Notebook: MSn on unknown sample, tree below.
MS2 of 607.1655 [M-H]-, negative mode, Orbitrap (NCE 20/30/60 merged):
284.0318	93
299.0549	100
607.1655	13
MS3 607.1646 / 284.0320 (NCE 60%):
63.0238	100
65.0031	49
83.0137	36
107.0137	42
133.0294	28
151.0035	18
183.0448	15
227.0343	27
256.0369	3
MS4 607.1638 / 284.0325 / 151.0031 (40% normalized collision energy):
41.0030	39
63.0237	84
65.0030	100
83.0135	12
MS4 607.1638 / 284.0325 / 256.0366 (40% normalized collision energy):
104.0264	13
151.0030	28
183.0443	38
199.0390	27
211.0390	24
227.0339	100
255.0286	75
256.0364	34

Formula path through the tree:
C28H31O15-, minus C13H23O9 gives C15H8O6-, minus CO gives C14H8O5-
From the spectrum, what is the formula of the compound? C28H32O15. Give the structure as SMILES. COc1ccc(-c2cc(=O)c3c(O)cc(OC4OC(COC5OC(C)C(O)C(O)C5O)C(O)C(O)C4O)cc3o2)cc1O. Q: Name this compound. diosmin. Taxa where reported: Citrus reticulata, Citrus deliciosa and 19 more.
